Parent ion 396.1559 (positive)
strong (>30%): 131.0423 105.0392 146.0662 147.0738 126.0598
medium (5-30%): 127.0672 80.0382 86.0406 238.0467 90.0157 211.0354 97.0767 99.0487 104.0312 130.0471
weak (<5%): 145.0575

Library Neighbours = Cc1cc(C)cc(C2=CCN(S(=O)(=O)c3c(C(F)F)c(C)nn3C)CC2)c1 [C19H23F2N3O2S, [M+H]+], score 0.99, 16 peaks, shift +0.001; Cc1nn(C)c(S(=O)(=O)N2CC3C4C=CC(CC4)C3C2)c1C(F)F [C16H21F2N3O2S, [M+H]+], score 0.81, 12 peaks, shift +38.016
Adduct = [M+H]+
Candidate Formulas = C19H23F2N3O2S (+1.8 ppm), C14H24ClF2N7S (+4.0 ppm), C14H21F4N7S (-7.3 ppm), C9H25ClF2N9O2P (-9.9 ppm); 126 CHNOPSFCl formulas within 10 ppm
Formula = C19H23F2N3O2S
Smiles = CCc1ccc(C2=CCN(S(=O)(=O)c3c(C(F)F)c(C)nn3C)CC2)cc1
Instrument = Bruker timsTOF Pro 2
Collision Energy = 60 eV
Ccs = 189.5
